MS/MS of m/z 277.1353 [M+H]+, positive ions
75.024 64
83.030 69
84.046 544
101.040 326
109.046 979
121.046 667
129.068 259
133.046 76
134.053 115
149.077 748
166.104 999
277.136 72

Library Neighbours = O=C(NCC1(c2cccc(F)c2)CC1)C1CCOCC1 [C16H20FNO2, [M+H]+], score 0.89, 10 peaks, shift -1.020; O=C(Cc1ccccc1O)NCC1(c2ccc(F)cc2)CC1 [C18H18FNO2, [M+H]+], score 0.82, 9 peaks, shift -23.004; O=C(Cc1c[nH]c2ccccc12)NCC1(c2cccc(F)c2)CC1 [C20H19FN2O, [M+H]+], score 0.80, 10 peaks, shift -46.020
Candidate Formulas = C16H21O2P (+0.4 ppm), C7H19ClF2N6O (+1.2 ppm), C15H17FN2O2 (+2.2 ppm), C12H21ClF4 (+4.5 ppm), C18H16N2O (+6.4 ppm); 19 CHNOPSFCl formulas within 10 ppm
Formula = C15H17FN2O2
Fragments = 166.104 C10H13FN+; 149.077 C10H10F+; 121.046 C8H6F+; 109.046 C7H6F+; 84.046 C4H6NO+
Diagnostic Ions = 109.046 = fluorobenzyl
Groups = amide, lactam, benzene ring, aryl fluoride
Smiles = C1CC(=O)NC1C(=O)NCC1(c2ccc(F)cc2)CC1
Instrument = Bruker timsTOF Pro 2
Collision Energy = 20/40/60 eV combined
Ccs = 161.6
